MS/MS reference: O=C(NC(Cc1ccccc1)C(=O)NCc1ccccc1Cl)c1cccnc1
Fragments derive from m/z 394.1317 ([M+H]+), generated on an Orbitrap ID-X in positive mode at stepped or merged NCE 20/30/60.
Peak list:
```text
78.0335[9] "C5H4N+"
79.0413[3] "C5H5N+"
96.0440[3]
106.0284[51] "C6H4NO+"
108.0441[3] "C6H6NO+"
125.0150[14] "C7H6Cl+"
134.0472[18]
142.0417[29] "C7H9ClN+"
180.0808[2]
196.0756[6]
198.0911[4]
208.0757[3] "C14H10NO+"
225.1023[100] "C14H13N2O+"
253.0972[20] "C15H13N2O2+"
394.1322[7] "C22H21ClN3O2+"
```
